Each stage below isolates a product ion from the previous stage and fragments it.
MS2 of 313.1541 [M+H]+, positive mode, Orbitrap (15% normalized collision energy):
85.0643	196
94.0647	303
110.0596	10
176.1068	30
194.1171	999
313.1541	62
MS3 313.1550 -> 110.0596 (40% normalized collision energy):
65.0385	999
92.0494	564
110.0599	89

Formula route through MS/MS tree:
C18H21N2O3+ -(C12H13NO2)-> C6H8NO+
Question: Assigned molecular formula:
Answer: C18H20N2O3
Question: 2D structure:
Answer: O=C(Nc1ccccc1)Nc1ccccc1OCC1CCCO1
Question: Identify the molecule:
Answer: N-phenyl-N'-[2-(tetrahydro-2-furanylmethoxy)phenyl]urea
